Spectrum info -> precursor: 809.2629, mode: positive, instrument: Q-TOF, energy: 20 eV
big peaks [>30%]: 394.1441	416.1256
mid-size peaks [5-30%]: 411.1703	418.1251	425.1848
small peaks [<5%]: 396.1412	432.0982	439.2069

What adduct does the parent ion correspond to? [2M+Na]+. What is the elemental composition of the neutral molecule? C18H23N3O5S.
